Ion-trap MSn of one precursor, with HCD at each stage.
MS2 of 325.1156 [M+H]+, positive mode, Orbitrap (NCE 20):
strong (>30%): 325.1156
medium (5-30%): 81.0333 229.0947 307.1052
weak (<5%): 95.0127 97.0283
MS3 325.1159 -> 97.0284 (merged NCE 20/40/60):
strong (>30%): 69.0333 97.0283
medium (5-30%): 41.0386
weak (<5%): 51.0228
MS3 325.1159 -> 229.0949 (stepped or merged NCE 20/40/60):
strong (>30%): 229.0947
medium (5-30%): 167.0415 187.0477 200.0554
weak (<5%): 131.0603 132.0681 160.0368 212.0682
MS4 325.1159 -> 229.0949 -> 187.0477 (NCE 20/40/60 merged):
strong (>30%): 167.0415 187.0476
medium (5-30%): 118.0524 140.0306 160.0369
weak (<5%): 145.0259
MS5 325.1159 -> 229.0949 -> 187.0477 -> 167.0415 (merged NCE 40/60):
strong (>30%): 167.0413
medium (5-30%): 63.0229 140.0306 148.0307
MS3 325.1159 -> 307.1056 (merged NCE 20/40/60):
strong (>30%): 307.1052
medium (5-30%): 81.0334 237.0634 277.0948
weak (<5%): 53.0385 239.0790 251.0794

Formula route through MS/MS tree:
C16H16F3N2O2+ -(C11H11F3N2)-> C5H5O2+
C16H16F3N2O2+ -(C5H4O2)-> C11H12F3N2+ -(C3H6)-> C8H6F3N2+ -(FH)-> C8H5F2N2+
C16H16F3N2O2+ -(H2O)-> C16H14F3N2O+
1. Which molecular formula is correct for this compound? C16H15F3N2O2
2. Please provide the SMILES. O=C(Nc1cc(C(F)(F)F)ccc1N1CCCC1)c1ccco1
